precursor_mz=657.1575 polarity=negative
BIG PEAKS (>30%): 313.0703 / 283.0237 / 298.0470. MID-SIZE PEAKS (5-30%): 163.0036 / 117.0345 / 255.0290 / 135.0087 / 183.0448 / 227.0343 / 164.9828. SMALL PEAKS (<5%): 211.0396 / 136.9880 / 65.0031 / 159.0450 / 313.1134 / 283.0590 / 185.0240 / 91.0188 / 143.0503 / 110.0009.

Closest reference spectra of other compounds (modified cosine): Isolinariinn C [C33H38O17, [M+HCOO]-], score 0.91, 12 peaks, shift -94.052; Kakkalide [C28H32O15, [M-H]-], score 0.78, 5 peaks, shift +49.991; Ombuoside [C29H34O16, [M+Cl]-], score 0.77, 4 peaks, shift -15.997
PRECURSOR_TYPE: [M+Cl]-
Monoisotopic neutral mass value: 622.1898
Formula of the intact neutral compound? C29H34O15
What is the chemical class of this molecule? Phenylpropanoids and polyketides > Flavonoids > Flavonoid glycosides
State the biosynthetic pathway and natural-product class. Shikimates and Phenylpropanoids / Flavonoids
Structure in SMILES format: C1(C)OC(OCC2OC(Oc3cc4oc(-c5ccc(OC)cc5)cc(=O)c4c(O)c3OC)C(O)C(O)C2O)C(O)C(O)C1O
Chemical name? Pectolinarin
Where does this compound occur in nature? Cirsium japonicum, Linaria vulgaris and 5 more
MS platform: Orbitrap ID-X, MSn scans merged into one pseudo-MS2
CE: NCE 20/30/40/60 merged
